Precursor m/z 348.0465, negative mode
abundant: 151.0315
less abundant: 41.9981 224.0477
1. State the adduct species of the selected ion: [M-H]-
2. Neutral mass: 349.0539
3. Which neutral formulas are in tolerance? C16H16NO4PS (0.0 ppm), C15H9F6NO2 (+0.1 ppm), C10H15F3NO7P (-0.1 ppm), C17H16ClNO3S (-0.5 ppm), C11H19F3NO2PS2 (-2.6 ppm); 51 CHNOPSFCl formulas within 5 ppm
4. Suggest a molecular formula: C17H16ClNO3S
5. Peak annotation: 224.0477 C11H11ClNO2-; 151.0315 C9H8Cl-; 41.9981 CNO-
6. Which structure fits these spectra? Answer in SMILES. O=C(O)C1CN(C(=O)Cc2ccsc2)CC1c1ccc(Cl)cc1
7. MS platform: Orbitrap ID-X
8. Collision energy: NCE 60
